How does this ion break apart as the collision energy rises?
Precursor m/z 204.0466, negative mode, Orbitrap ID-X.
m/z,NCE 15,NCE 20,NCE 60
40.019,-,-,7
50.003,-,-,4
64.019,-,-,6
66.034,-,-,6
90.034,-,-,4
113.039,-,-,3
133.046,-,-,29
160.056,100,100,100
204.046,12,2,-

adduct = [M-H]-
formula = C11H8FNO2
smiles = O=C(O)c1c[nH]cc1-c1ccc(F)cc1
name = 4-(4-fluorophenyl)-1H-pyrrole-3-carboxylic acid
